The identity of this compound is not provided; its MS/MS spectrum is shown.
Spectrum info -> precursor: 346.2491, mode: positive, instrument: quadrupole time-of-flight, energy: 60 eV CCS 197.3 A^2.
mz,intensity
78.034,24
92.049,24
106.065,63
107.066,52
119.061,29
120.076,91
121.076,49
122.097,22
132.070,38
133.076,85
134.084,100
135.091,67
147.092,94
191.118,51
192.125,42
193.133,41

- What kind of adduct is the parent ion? [M+H]+
- State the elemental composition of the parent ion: C20H32N3O2+
- What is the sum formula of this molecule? C20H31N3O2
- Which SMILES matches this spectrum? n1cc(CNC2CC(OCC)C23CCC3)ccc1N1CCOC(C)C1
- Known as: 3-ethoxy-N-{[6-(2-methylmorpholin-4-yl)pyridin-3-yl]methyl}spiro[3.3]heptan-1-amine
